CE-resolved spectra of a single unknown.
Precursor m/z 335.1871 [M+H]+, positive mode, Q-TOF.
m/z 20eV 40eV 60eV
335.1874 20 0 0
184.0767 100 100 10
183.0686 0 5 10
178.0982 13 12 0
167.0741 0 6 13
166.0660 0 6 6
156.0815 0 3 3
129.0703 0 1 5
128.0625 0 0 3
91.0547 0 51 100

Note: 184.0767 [C12H10NO+] is the top peak at low CE, replaced by 91.0547 [C7H7+] once the energy is high.
- Exercise: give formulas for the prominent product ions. 184.0767 C12H10NO+; 183.0686 C10H7N4+; 178.0982 C9H12N3O+; 167.0741 C12H9N+; 91.0547 C7H7+
- What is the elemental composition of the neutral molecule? C20H22N4O
- Assigned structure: O=C(c1cccn1Cc1ccccc1)N1CCCC(n2cccn2)C1
